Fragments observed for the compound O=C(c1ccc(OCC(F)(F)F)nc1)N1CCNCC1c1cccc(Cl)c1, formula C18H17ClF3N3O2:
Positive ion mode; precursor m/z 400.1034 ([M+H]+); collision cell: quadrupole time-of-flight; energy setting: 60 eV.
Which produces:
- above 30% of base peak: 93.0214, 176.0326 [C7H5F3NO+], 204.0275 [C8H5F3NO2+]
- 5-30%: 95.0134, 101.0202, 136.0375, 149.0215
- below 5%: 107.0371, 121.0264, 128.0311 [C6H4F2N+], 148.0374 [C6H5F3N+], 247.0694
Ion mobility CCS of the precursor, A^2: 200.1
